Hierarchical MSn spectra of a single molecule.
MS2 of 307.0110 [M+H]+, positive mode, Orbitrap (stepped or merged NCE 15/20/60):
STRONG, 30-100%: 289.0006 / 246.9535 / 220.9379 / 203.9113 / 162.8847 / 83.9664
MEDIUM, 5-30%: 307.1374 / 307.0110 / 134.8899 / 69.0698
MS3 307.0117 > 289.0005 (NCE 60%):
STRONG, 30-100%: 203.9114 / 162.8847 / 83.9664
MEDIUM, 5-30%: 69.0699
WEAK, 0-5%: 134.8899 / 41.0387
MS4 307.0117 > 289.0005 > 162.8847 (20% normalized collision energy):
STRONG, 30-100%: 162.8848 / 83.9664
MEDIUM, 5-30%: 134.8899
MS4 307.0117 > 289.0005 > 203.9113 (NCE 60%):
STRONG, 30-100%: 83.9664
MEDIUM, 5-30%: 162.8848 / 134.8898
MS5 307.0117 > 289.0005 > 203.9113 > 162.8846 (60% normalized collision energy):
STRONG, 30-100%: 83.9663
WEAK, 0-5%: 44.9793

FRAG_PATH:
C10H16BrN2O2S+ -(H2O)-> C10H14BrN2OS+ -(C5H11N)-> C5H3BrNOS+ -(C2H3N)-> C3BrOS+
1. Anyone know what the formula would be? C10H15BrN2O2S
2. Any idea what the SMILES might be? Cc1nsc(Br)c1C(=O)NC(C)CC(C)O
